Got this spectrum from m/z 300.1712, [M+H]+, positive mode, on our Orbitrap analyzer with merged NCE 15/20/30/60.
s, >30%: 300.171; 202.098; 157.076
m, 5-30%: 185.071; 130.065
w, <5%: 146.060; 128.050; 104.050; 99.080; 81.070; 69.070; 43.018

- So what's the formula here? C17H21N3O2
- Structure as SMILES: C1COCCC1(C)NC(=O)Cc1cnn(-c2ccccc2)c1
